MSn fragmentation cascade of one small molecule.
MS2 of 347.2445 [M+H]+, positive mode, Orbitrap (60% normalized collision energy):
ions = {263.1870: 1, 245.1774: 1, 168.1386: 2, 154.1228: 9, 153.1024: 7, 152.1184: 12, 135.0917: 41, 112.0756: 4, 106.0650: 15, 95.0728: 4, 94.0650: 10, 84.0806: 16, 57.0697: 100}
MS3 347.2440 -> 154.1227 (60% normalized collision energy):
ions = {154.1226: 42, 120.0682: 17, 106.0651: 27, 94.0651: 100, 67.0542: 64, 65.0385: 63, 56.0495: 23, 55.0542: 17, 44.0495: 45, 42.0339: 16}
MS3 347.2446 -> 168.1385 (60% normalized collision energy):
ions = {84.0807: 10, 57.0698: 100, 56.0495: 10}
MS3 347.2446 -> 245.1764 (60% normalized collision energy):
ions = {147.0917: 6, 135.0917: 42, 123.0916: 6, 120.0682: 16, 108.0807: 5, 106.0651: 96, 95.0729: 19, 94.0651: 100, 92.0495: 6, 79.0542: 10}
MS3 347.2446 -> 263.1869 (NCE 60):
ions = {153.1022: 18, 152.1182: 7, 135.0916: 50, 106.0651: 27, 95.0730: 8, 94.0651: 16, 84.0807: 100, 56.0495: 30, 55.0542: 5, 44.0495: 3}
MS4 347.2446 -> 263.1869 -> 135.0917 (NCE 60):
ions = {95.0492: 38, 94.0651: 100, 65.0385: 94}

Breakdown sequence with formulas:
C19H31N4O2+ -(C10H15N3O)-> C9H16NO+
C19H31N4O2+ -(C9H13N3O)-> C10H18NO+
C19H31N4O2+ -(C5H10O2)-> C14H21N4+
C19H31N4O2+ -(C5H8O)-> C14H23N4O+ -(C6H12N2O)-> C8H11N2+
{"formula": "C19H30N4O2", "smiles": "CN(C)c1cccc(CNC(=O)C2CCCN(C(=O)C(C)(C)C)C2)n1"}
